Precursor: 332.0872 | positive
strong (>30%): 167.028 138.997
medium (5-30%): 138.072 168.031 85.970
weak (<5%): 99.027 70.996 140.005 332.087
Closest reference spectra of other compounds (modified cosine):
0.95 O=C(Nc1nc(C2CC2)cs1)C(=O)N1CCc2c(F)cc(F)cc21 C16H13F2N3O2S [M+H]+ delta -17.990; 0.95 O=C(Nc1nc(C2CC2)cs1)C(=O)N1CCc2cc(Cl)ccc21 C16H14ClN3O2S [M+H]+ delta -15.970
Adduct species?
[M+H]+
Formula:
C16H14FN3O2S
Write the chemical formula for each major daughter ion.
138.072 C8H9FN+
Which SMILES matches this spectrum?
O=C(Nc1nc(C2CC2)cs1)C(=O)N1CCc2cccc(F)c21
Instrument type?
Bruker timsTOF Pro 2
Energy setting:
20/40/60 eV combined
CCS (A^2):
176.6
